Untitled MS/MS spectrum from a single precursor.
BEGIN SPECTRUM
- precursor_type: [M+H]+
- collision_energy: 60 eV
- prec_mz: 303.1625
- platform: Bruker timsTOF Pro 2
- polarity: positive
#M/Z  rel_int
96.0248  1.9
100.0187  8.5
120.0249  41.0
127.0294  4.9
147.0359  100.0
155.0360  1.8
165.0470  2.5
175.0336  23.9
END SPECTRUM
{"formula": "C16H19FN4O", "smiles": "CC(N)C1CCCN(C(=O)c2cc(F)cc3nccnc23)C1"}
